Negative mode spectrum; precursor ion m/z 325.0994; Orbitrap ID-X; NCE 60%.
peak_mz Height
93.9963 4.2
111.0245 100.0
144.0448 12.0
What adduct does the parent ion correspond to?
[M-H]-
Neutral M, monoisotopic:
326.1067
Elemental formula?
C18H15FN2O3
Can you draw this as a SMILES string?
O=C(COc1ccc(F)cc1)NCc1ccnc(-c2ccco2)c1
